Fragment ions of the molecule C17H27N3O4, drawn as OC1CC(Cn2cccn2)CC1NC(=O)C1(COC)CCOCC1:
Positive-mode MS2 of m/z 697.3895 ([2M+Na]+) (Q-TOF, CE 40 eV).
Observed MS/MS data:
#  m/z  RelativeIntensity
1  107.049  9
2  149.097  18
3  320.196  100
4  360.189  89
